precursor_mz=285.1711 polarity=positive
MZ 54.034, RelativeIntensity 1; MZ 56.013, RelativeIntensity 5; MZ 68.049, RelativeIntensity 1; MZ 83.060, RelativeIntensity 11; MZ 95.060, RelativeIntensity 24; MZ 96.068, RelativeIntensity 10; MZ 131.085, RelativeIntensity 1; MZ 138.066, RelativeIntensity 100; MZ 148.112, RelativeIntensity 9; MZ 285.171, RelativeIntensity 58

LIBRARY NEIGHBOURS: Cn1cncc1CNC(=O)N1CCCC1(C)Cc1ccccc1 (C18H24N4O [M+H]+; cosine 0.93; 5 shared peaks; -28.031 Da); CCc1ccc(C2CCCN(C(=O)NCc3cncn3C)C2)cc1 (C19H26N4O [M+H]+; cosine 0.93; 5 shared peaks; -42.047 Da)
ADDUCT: [M+H]+
NEUTRAL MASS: 284.1637
FORMULA: C16H20N4O
PRECURSOR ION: C16H21N4O+
FRAGMENTS: 148.112 C10H14N+, 138.066 C6H8N3O+, 96.068 C5H8N2+, 95.060 C5H7N2+, 83.060 C4H7N2+
SMILES: Cn1cncc1CNC(=O)N1CCC(c2ccccc2)C1
INSTRUMENT: Orbitrap ID-X
COLLISION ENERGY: merged NCE 20/30/60
